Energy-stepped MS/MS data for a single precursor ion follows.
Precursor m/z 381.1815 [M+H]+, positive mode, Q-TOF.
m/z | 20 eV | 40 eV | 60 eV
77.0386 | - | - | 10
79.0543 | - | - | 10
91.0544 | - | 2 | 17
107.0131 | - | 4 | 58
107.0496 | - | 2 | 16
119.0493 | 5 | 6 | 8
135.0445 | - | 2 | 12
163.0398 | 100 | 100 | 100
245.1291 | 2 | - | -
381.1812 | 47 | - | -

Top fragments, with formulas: 163.0398 C9H7O3+, 135.0445 C8H7O2+, 107.0496 C7H7O+, 107.0131 C6H3O2+, 91.0544 C7H7+, 79.0543 C6H7+, 77.0386 C6H5+. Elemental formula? C22H24N2O4. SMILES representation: Cc1cccc(C(=O)N2CCCN(C(=O)c3cccc4c3OCCO4)CC2)c1. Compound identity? 1-(2,3-dihydro-1,4-benzodioxine-5-carbonyl)-4-(3-methylbenzoyl)-1,4-diazepane.
